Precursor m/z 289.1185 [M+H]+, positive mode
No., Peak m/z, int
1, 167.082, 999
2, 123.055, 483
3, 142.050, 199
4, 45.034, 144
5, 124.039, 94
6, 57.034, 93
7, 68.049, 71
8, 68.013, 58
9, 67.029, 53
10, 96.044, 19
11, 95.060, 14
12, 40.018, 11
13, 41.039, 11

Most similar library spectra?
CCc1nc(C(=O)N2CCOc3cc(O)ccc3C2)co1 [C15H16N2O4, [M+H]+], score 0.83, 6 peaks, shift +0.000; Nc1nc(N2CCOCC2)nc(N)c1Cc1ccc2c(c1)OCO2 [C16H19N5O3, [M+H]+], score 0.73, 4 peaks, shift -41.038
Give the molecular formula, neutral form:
C15H16N2O4
Output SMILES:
CCc1ocnc1C(=O)N1CCOc2cc(O)ccc2C1
Instrument:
Orbitrap ID-X, MSn scans merged into one pseudo-MS2
Energy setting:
stepped or merged NCE 15/20/40/60
